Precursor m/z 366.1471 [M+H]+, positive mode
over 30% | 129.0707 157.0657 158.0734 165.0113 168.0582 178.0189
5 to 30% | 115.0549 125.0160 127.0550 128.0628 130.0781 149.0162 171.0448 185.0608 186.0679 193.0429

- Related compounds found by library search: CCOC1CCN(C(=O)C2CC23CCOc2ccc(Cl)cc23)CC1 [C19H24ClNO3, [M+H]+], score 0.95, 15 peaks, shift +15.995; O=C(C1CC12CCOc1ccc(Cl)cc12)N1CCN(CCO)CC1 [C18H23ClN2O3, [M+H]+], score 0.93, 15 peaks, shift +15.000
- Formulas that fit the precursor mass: C19H24ClNO4 (+1.2 ppm), C12H18F3N7O3 (-6.8 ppm), C20H22F3NS (-7.3 ppm), C15H20ClN7O2 (+8.6 ppm); 84 CHNOPSFCl formulas within 10 ppm
- Which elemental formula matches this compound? C19H24ClNO4
- Structure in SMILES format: O=C(NCC1(CCO)CCOC1)C1CC12CCOc1ccc(Cl)cc12
- Instrument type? Bruker timsTOF Pro 2
- Which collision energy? 60 eV
- Collision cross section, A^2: 187.3
